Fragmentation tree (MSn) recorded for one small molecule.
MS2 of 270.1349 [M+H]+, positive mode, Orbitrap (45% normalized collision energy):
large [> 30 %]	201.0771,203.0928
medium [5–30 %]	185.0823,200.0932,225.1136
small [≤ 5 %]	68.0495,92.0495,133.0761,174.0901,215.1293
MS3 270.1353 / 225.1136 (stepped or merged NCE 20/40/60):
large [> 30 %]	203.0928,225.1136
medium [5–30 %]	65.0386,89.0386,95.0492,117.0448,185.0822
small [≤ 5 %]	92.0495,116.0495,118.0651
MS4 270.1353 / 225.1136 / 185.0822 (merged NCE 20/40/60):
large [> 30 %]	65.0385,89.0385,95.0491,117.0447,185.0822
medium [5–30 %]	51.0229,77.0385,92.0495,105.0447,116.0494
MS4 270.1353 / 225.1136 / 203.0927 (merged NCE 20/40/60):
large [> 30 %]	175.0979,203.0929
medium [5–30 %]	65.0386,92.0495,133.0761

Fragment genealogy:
C14H16N5O+, minus CH3NO gives C13H13N4+, minus C3H4 gives C10H9N4+
Which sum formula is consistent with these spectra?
C14H15N5O
Which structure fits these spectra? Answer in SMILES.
Cc1nc(NC(=O)C(C)(C)C#N)nn1-c1ccccc1
